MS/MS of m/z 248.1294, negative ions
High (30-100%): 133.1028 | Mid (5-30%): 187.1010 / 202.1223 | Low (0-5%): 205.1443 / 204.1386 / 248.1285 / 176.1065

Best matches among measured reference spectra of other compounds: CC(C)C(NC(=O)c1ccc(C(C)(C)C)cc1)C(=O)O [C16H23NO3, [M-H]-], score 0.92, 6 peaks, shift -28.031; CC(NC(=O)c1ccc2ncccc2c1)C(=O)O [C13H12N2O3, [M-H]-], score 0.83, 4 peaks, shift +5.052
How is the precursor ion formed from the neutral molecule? [M-H]-
Neutral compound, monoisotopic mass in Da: 249.1365
Candidate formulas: C14H19NO3 (+0.7 ppm), C12H21F2NS (+1.6 ppm), C7H16FN7O2 (+6.9 ppm), C12H16FN5 (-9.2 ppm); 8 CHNOPSFCl formulas within 10 ppm
Formula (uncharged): C14H19NO3
Main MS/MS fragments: 202.1223 C13H16NO-; 187.1010 C12H13NO-; 133.1028 C10H13-
Connectivity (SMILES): CC(NC(=O)c1ccc(C(C)(C)C)cc1)C(=O)O
Structure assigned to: 2-[(4-tert-butylphenyl)formamido]propanoic acid
MS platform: Bruker timsTOF Pro 2
Collision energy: 40 eV
CCS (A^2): 172.7
